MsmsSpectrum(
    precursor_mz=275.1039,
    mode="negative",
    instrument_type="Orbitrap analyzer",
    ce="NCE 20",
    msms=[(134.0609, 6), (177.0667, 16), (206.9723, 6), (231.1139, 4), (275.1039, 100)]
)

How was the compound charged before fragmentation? [M-H]-. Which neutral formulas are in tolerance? C14H16N2O4 (+0.6 ppm), C12H18F2N2OS (+1.4 ppm), C7H13F5N6 (-3.7 ppm), C15H12N6 (-4.2 ppm), C8H17N6O3P (+4.4 ppm); 12 CHNOPSFCl formulas within 5 ppm. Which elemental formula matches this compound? C14H16N2O4. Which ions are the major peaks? 231.1139 C13H15N2O2-; 177.0667 C9H9N2O2-; 134.0609 C8H8NO-. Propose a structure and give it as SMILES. CC(=O)Nc1ccc(C(=O)NCC2(C(=O)O)CC2)cc1.
